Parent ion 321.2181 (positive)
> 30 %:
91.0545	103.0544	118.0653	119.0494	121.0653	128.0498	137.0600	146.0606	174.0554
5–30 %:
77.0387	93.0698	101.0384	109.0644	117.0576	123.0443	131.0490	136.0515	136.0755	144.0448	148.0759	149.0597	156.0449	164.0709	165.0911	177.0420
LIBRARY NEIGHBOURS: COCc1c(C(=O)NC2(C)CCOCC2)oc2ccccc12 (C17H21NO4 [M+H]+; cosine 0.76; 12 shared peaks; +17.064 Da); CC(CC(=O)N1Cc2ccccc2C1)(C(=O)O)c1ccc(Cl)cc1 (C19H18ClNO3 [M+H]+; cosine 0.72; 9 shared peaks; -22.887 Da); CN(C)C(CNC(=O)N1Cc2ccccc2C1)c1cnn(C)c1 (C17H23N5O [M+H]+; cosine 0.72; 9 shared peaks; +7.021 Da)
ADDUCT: [M+H]+
CANDIDATE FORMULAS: C11H28N8OS (+0.5 ppm), C18H28N2O3 (+2.6 ppm), C17H33ClO3 (-3.1 ppm), C12H29N6O2P (+5.8 ppm), C18H31ClF2 (+8.1 ppm); 15 CHNOPSFCl formulas within 10 ppm
FORMULA: C18H28N2O3
PRECURSOR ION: C18H29N2O3+
DIAGNOSTIC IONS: 91.0545 = benzyl/tropylium; 77.0387 = phenyl
SMILES: CCOc1cc2c(cc1OCC)CN(C(=O)CC(C)(C)N)CC2
NAME: 3-amino-1-(6,7-diethoxy-1,2,3,4-tetrahydroisoquinolin-2-yl)-3-methylbutan-1-one
INSTRUMENT: Bruker timsTOF Pro 2
COLLISION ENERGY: 60 eV
CCS: 189.5
